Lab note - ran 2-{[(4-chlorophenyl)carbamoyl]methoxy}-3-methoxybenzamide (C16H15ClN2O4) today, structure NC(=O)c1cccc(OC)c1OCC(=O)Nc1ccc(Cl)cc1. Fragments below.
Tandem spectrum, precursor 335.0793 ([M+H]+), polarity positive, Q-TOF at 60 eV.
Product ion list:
+++ (> 30 %): 151.0399 [C8H7O3+]; 140.0271 [C7H7ClN+]; 136.0165; 108.0214; 105.0579 [C7H7N+]; 104.0502 [C7H6N+]; 77.0392 [C6H5+]
++ (5–30 %): 133.0529; 112.0077 [C6H5Cl+]; 111.0005 [C6H4Cl+]; 93.0342 [C6H5O+]
Ion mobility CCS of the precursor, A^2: 179.0
